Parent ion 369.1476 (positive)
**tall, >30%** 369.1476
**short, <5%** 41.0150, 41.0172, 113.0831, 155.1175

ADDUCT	[M+H]+
NEUTRAL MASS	368.1406
CANDIDATE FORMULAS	C17H24N2O5S (-0.7 ppm), C18H17FN6O2 (+1.7 ppm), C11H25N6O4PS (+2.1 ppm), C14H22F2N2O7 (+2.2 ppm), C10H21FN8O4S (+3.5 ppm); 49 CHNOPSFCl formulas within 5 ppm
FORMULA	C17H24N2O5S
SMILES	Cc1cc(S(=O)(=O)N2CCC3OCCN(C)C3C2)cc(C(=O)O)c1C
INSTRUMENT	Orbitrap ID-X
COLLISION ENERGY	NCE 20%
